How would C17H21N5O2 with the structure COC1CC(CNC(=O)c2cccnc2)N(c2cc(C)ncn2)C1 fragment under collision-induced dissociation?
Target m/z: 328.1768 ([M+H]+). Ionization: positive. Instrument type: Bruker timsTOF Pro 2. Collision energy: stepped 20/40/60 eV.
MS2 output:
strong (>30%): 174.103 [C10H12N3+] 328.178 [C17H22N5O2+]
medium (5-30%): 78.035 [C5H4N+] 106.029 [C6H4NO+] 134.072 [C7H8N3+] 166.099 [C8H12N3O+] 206.130 [C11H16N3O+] 296.152 [C16H18N5O+]
weak (<5%): 80.050 [C5H6N+] 93.045 [C5H5N2+] 107.061 [C6H7N2+] 109.064 122.072 [C6H8N3+] 123.056 [C6H7N2O+] 147.092 [C9H11N2+] 159.080 187.088 [C11H11N2O+]
